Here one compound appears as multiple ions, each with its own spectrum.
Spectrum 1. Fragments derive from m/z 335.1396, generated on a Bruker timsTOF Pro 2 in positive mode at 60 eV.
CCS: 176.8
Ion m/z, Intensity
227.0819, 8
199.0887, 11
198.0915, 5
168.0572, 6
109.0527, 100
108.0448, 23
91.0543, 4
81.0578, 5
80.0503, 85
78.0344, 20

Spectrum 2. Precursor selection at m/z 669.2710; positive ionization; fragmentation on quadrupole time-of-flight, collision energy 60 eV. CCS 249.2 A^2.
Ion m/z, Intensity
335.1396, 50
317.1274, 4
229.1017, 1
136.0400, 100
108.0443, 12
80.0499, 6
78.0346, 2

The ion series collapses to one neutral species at 334.1323 from 335.1396 as [M+H]+; 334.1319 from 669.2710 as [2M+H]+.
1. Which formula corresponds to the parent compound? C20H18N2O3
2. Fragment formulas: from the [M+H]+ precursor, 199.0887 C12H11N2O+, 109.0527 C6H7NO+, 108.0448 C6H6NO+, 80.0503 C5H6N+, 78.0344 C5H4N+
3. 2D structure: Cc1ccc(Oc2ccccc2NC(=O)c2ccn(C)c(=O)c2)cc1
